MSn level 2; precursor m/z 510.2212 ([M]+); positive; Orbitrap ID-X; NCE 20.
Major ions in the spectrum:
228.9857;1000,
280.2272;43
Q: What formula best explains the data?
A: C26H41BrNO4+
Q: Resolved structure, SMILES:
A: COc1cc(Br)c(C[N+]2(CCOCCC3CCC4CC3C4(C)C)CCOCC2)cc1OC
Q: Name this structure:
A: Pinaverium
